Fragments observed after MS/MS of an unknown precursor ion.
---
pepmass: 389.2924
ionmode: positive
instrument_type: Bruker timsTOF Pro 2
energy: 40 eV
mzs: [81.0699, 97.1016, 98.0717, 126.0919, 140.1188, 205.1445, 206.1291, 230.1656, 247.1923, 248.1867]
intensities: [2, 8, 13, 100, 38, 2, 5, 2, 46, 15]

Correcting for [M+H]+, the parent compound comes out at 389.2924 - 1.0073 = 388.2851 Da.
Filtering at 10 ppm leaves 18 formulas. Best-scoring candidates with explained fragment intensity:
C20H41N2O3P -0.9 ppm, 94%
C21H41ClN2O2 -1.4 ppm, 94%
C22H36N4O2 +3.3 ppm, 100%
C24H37FN2O -10.0 ppm, 98%
m/z 206.1291 fits C22H36N4O2 (as C11H16N3O+) and rules out C24H37FN2O.
Selected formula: C22H36N4O2 (error +3.3 ppm, RDBE 7).
Breaking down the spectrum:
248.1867 C15H24N2O+, loss of C7H13N2O
247.1923 C14H23N4+, loss of C8H14O2
140.1188 C7H14N3+, loss of C15H23NO2
126.0919 C7H12NO+, loss of C15H25N3O
98.0717 C4H8N3+, loss of C18H29NO2
Fragments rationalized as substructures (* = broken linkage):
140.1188 *Nc1cc(C)n(C(C)C)n1
98.0717 *Nc1cc(C)n(*)n1
Annotation: Cc1cc(NC(=O)C2CCC(NC(=O)CC3CCCCC3)CC2)nn1C(C)C, C22H36N4O2
